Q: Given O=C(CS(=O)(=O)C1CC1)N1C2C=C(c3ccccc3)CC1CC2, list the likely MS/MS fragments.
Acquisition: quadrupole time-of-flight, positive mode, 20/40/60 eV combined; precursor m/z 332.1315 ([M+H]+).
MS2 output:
	(91.0548,999)
	(115.0547,20)
	(128.0625,31)
	(141.0703,136)
	(153.0700,30)
	(154.0778,66)
	(164.0384,23)
	(169.1015,687)
	(332.1323,27)
